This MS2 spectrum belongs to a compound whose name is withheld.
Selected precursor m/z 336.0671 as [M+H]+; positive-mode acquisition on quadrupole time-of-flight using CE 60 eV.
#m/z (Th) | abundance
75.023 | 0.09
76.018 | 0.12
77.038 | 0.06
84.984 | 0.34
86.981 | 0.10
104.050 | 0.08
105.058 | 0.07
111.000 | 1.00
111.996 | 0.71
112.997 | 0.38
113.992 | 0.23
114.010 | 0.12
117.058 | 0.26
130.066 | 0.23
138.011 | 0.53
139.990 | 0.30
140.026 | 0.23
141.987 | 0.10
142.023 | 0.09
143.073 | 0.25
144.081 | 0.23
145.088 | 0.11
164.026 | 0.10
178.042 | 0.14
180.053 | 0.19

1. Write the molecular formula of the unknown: C16H15Cl2N3O
2. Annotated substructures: amide, aniline nitrogen, benzene ring, pyridine, pyrrolidine, aryl chloride
3. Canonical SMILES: O=C(NC1CCN(c2cccc(Cl)c2)C1)c1ccncc1Cl
